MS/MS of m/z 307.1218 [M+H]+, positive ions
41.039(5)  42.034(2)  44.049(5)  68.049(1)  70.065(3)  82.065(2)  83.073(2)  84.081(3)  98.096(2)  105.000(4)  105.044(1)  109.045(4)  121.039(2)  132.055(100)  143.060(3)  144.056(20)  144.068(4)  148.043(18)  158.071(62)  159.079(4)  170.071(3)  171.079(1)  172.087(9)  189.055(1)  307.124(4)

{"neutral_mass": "306.1150", "candidate_formulas": "C11H22ClF3N2S (+0.3 ppm), C13H20ClFN2O3 (-0.4 ppm), C14H18N4O2S (-1.7 ppm), C8H17F3N4O5 (-1.9 ppm), C10H21ClF2N2O4 (-4.1 ppm); 21 CHNOPSFCl formulas within 5 ppm", "formula": "C14H18N4O2S", "smiles": "CN(CC1CN(c2cccc(C#N)n2)C1)S(=O)(=O)C1CC1", "name": "N-{[1-(6-cyanopyridin-2-yl)azetidin-3-yl]methyl}-N-methylcyclopropanesulfonamide", "instrument": "Orbitrap ID-X", "collision_energy": "45% (normalized)"}
